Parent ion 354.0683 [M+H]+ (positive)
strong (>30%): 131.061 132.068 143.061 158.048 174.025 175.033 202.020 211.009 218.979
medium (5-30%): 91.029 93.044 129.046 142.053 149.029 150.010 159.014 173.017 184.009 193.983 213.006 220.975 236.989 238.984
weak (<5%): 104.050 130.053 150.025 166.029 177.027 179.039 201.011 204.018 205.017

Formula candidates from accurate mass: C15H16ClN3O3S (+2.6 ppm), C9H18ClF2N3O5S (-3.8 ppm), C11H17F5NO2PS (-7.8 ppm), C8H12F5N5O3S (+8.3 ppm), C15H13ClFN3O4 (+9.0 ppm); 125 CHNOPSFCl formulas within 10 ppm
Deduce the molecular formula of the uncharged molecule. C15H16ClN3O3S
What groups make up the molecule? alcohol, urea, pyridine, thiophene, aryl chloride
What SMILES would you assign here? O=C(Nc1cccnc1-c1ccc(Cl)s1)NC1(CO)CCOC1
Name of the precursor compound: 1-[2-(5-chlorothiophen-2-yl)pyridin-3-yl]-3-[3-(hydroxymethyl)oxolan-3-yl]urea
Instrument: Bruker timsTOF Pro 2
Collision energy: 60 eV
CCS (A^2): 178.4
